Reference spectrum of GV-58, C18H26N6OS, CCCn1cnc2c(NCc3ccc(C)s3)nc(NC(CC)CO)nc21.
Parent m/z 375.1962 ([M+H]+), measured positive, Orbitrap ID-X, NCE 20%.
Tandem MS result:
277.178:100[C13H21N6O+] 375.196:41[C18H27N6OS+] 265.178:25[C12H21N6O+] 111.026:15[C6H7S+]
